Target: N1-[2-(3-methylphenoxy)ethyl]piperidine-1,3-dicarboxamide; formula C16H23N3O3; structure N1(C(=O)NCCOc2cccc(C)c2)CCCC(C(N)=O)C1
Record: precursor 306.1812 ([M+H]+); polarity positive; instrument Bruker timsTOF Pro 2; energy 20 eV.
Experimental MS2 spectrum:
+++ (above 30% of base peak): m/z 155.082 [C7H11N2O2+]; 181.098 [C9H13N2O2+]; 306.182 [C16H24N3O3+]
++ (5-30%): m/z 112.076 [C6H10NO+]; 127.087 [C6H11N2O+]; 129.103 [C6H13N2O+]; 198.124 [C9H16N3O2+]; 289.155 [C16H21N2O3+]
+ (below 5%): m/z 84.081 [C5H10N+]; 152.107 [C9H14NO+]
